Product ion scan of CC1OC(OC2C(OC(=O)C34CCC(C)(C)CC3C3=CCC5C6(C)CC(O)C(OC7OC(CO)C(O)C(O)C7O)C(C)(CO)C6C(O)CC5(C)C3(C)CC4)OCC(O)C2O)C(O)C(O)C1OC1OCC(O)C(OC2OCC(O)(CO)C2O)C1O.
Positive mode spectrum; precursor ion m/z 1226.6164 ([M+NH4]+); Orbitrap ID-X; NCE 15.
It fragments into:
{"ms2": [[279.1076,97,"C11H19O8+"],[451.3209,51],[469.3331,100],[487.3442,46]]}
